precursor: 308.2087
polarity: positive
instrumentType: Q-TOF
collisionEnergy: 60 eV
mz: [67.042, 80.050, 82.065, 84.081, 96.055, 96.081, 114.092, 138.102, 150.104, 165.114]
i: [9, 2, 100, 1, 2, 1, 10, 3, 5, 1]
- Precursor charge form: [M+H]+
- Give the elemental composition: C15H25N5O2
- Annotate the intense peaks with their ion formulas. 150.104 C8H12N3+; 138.102 C7H12N3+; 114.092 C6H12NO+; 82.065 C5H8N+; 67.042 C4H5N+
- Annotated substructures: amide; methoxy; tertiary amine; pyrrolidine
- Which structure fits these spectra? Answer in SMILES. COC1CC(C(=O)NCc2nnc3n2CCCCC3)N(C)C1
